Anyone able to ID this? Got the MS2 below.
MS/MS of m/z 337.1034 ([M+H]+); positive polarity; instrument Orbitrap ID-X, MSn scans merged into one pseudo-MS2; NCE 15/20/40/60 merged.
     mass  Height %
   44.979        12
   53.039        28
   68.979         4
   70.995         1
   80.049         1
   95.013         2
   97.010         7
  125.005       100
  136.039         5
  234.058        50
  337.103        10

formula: C16H20N2O2S2
smiles: Cc1csc(C(=O)NCC(c2ccco2)N2CCSCC2)c1
